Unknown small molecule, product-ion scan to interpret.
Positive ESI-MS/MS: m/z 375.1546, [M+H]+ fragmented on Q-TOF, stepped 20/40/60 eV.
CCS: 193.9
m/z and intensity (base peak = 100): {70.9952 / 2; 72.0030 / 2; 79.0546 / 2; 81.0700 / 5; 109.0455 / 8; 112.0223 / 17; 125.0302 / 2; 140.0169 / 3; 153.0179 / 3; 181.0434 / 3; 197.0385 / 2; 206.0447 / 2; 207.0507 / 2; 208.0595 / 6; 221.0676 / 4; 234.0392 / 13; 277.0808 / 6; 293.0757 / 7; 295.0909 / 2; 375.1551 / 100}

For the [M+H]+ case the neutral comes to 375.1546 - 1.0073 = 374.1473 Da.
105 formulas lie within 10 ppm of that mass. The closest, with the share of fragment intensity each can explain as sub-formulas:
C11H25F2N6O2PS +2.1 ppm, 95%
C20H23FN2O2S +2.4 ppm, 98%
C10H21F3N8O2S +3.5 ppm, 95%
Scoring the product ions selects C20H23FN2O2S (mass error +2.4 ppm, RDBE 10).
Fragments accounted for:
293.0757 C14H14FN2O2S+, loss of C6H10
277.0808 C14H14FN2OS+, loss of C6H10O
234.0392 C12H9FNOS+, loss of C8H15NO
208.0595 C11H11FNS+, loss of C9H13NO2
140.0169 C6H6NOS+, loss of C14H18FNO
109.0455 C7H6F+, loss of C13H18N2O2S; fluorobenzyl
81.0700 C6H9+, loss of C14H15FN2O2S
Structural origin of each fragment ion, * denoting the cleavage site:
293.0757 *OCCN(*)C(=O)c1sc(Cc2ccc(F)cc2)nc1C
277.0808 *CCN(*)C(=O)c1sc(Cc2ccc(F)cc2)nc1C
234.0392 *C(=O)c1sc(Cc2ccc(F)cc2)nc1C
208.0595 *c1sc(Cc2ccc(F)cc2)nc1C
The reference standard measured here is 6-{2-[(4-fluorophenyl)methyl]-4-methyl-1,3-thiazole-5-carbonyl}-9-oxa-6-azaspiro[4.5]decane, C20H23FN2O2S, Cc1nc(Cc2ccc(F)cc2)sc1C(=O)N1CCOCC12CCCC2.
